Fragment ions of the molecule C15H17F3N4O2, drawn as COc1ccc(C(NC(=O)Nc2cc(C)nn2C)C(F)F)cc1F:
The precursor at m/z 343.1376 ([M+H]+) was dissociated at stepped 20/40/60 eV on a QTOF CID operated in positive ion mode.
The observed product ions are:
95.0612(5)  96.0597(2)  97.0644(8)  110.0723(3)  112.0879(50) [C5H10N3+]  138.0674(100)  139.0661(8)  343.1386(62) [C15H18F3N4O2+]
